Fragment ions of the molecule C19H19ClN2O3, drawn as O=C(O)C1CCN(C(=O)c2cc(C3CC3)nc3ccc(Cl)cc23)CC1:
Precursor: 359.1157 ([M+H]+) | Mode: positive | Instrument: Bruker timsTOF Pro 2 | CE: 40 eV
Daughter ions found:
BEGIN PEAKS
163.019; 2%
169.089; 5%
176.027; 4%
202.042; 3%
203.051; 6%
204.022; 2%
204.058; 100%
232.053; 9%
331.121; 3%
359.117; 67%
END PEAKS
Collision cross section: 187.4
